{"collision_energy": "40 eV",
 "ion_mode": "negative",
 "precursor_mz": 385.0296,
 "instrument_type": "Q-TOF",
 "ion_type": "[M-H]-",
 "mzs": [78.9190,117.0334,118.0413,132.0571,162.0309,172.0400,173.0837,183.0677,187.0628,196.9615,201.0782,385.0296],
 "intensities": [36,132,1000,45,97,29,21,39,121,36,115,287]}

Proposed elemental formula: C17H15BrN4O2. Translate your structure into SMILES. O=C(c1ccc2nc[nH]c2n1)N1CCOC(c2cccc(Br)c2)C1.
